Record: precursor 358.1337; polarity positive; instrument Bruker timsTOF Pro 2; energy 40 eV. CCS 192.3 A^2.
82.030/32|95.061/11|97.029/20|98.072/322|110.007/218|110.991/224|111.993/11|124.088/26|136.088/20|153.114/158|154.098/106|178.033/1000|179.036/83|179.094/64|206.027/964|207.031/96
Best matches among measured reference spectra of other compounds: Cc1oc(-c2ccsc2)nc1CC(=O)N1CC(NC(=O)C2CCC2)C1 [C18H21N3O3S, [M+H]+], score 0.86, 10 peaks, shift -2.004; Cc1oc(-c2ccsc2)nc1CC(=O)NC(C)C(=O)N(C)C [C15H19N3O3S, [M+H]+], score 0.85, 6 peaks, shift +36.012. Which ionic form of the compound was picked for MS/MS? [M+H]+. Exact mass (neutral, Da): 357.1259. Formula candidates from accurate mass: C17H19N5O2S (+1.3 ppm), C8H19F4N5O6 (-2.0 ppm), C17H16FN5O3 (+7.6 ppm), C13H21F2NO8 (+8.1 ppm); 77 CHNOPSFCl formulas within 10 ppm. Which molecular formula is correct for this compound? C17H19N5O2S. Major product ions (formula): 206.027 C10H8NO2S+; 179.094 C8H11N4O+; 178.033 C9H8NOS+; 153.114 C7H13N4+; 98.072 C4H8N3+; 82.030 C4H4NO+. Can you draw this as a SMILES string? Cc1nc(C)n(C2CN(C(=O)Cc3nc(-c4ccsc4)oc3C)C2)n1.
